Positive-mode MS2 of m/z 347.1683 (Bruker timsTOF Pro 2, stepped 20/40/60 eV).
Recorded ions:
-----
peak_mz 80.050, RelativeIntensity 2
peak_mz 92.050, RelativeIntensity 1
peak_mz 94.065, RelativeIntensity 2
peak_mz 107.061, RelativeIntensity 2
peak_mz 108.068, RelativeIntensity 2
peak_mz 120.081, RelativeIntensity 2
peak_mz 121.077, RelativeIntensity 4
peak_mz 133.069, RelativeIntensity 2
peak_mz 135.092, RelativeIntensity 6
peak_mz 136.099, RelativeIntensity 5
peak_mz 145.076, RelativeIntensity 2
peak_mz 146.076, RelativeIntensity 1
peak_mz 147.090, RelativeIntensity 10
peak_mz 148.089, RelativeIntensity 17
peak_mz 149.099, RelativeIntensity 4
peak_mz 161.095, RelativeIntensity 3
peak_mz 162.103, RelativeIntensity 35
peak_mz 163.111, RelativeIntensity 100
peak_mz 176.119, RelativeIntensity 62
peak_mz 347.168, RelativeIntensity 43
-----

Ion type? [M+H]+
What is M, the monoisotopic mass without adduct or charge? 346.1605
Best-matching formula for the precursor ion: C18H21F2N4O+
Main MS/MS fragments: 147.090 C9H11N2+; 136.099 C8H12N2+
Formula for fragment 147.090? C9H11N2+
Single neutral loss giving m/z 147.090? C9H10F2N2O
What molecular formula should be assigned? C18H20F2N4O
Sum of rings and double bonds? 10
Substructure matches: amide, tertiary amine, benzene ring, pyrimidine, aryl fluoride
Molecular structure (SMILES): CCc1ncc2c(n1)CN(CC(=O)NCc1cc(F)cc(F)c1)CC2
Record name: N-[(3,5-difluorophenyl)methyl]-2-{2-ethyl-5H,6H,7H,8H-pyrido[3,4-d]pyrimidin-7-yl}acetamide
